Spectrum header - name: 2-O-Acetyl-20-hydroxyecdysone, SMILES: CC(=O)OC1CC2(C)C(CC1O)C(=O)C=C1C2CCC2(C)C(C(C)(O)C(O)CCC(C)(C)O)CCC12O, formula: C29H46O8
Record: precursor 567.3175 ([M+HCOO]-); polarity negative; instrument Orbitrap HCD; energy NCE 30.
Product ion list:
44.9980	88	CHO2-
59.0136	35	C2H3O2-
83.0501	6	C5H7O-
159.1025	100	C8H15O3-
301.1807	9	C19H25O3-
361.2019	5	C21H29O5-
461.2907	31	C27H41O6-
479.3011	9	C27H43O7-
521.3118	24	C29H45O8-
